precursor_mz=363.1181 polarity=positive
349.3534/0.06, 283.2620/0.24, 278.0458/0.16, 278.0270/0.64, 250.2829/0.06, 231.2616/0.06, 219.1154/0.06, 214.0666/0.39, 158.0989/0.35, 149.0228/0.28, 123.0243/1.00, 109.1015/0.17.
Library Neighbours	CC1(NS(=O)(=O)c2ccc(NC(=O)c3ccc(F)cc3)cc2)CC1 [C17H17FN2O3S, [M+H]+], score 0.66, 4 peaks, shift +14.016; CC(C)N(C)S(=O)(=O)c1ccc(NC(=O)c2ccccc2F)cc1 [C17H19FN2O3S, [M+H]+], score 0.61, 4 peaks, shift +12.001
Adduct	[M+H]+
Formula	C18H19FN2O3S
Fragments	214.0666 C13H9FNO+, 123.0243 C7H4FO+
Rdbe	10
Groups	amide; sulfonamide; benzene ring; aryl fluoride
Smiles	O=C(Nc1ccc(S(=O)(=O)NC2CCCC2)cc1)c1ccccc1F
Instrument	Bruker timsTOF Pro 2
Collision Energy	stepped 20/40/60 eV
Ccs	260.9
